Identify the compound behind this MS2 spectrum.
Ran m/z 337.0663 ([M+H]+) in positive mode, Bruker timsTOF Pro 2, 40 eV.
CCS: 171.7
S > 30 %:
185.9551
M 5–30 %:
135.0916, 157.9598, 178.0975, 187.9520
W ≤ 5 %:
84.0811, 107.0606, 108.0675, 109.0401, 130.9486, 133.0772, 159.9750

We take [M+H]+, so the intact neutral weighs 337.0663 - 1.0073 = 336.0590 Da.
The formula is C14H17BrN4O (+1.3 ppm, RDBE 8).
Candidate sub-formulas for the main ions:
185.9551 C6H5BrNO+, loss of C8H13N3
178.0975 C9H12N3O+, loss of C5H6BrN
157.9598 C5H5BrN+, loss of C9H13N3O
135.0916 C8H11N2+, loss of C6H7BrN2O
84.0811 C5H10N+, loss of C9H8BrN3O; tetrahydropyridinium (piperidine type)
Here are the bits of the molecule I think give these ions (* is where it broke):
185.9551 *C(=O)c1cc(Br)cn1C
178.0975 *C(=O)N1CCCCC1c1ncc[nH]1
157.9598 *c1cc(Br)cn1C
135.0916 *CCCCC(*)c1ncc[nH]1
The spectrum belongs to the C14H17BrN4O compound Cn1cc(Br)cc1C(=O)N1CCCCC1c1ncc[nH]1.
